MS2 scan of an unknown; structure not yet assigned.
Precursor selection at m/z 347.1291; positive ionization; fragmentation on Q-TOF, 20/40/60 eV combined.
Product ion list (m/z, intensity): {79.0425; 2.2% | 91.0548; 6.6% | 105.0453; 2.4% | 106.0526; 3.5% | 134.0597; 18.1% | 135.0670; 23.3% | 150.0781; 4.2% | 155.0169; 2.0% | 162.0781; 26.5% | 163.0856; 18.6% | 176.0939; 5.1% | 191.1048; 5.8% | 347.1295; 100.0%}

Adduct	[M+H]+
Neutral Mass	346.1212
Fragments	191.1048 C8H11N6+, 176.0939 C8H10N5+, 162.0781 C7H8N5+, 135.0670 C6H7N4+, 91.0548 C7H7+
Formula	C15H18N6O2S
Rdbe	10
Smiles	Cc1ccc(S(=O)(=O)NCCNc2ccc3nc(C)nn3n2)cc1
Name	4-methyl-N-[2-({2-methyl-[1,2,4]triazolo[1,5-b]pyridazin-6-yl}amino)ethyl]benzene-1-sulfonamide
